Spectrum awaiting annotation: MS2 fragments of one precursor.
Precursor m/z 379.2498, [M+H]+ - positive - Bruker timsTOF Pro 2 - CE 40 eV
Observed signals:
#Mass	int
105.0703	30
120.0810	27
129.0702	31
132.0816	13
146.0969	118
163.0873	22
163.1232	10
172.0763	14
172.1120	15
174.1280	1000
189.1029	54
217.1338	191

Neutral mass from [M+H]+: 379.2498 - 1.0073 = 378.2425 Da.
29 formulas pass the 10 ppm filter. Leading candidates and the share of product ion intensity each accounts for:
C23H30N4O +1.5 ppm, 100%
C20H31FN4O2 -1.5 ppm, 100%
C21H35N2O2P -2.9 ppm, 100%
C22H35ClN2O -3.4 ppm, 99%
C20H34N4OS -7.4 ppm, 100%
Tied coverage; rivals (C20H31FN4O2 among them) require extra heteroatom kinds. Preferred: C23H30N4O, +1.5 ppm, RDBE 11.
My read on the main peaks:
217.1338 C13H17N2O+, loss of C10H14N2
189.1029 C11H13N2O+, loss of C12H18N2
174.1280 C12H16N+, loss of C11H15N3O
146.0969 C10H12N+, loss of C13H19N3O
129.0702 C10H9+, loss of C13H22N4O
Substructure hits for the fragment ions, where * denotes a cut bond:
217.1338 *C(=O)NC(CN1CCCC1)c1ccccc1
189.1029 *C(=O)NCC1NCCc2ccccc21
174.1280 *C(CN1CCCC1)c1ccccc1
146.0969 *CC1NCCc2ccccc21
Verdict: O=C(NCC1NCCc2ccccc21)NC(CN1CCCC1)c1ccccc1 (formula C23H30N4O).
Isomers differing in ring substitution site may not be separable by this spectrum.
